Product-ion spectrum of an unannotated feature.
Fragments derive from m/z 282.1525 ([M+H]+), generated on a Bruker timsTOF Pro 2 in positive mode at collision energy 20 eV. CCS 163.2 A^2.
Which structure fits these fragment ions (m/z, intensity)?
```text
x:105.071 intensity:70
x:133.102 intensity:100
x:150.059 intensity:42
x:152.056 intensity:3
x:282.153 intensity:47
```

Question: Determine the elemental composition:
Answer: C15H23NO2S
Question: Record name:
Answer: 2-({[1-(2-methylphenyl)propan-2-yl]amino}methyl)-1lambda6-thiolane-1,1-dione
Question: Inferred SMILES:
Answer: c1(C)ccccc1CC(C)NCC1CCCS1(=O)=O
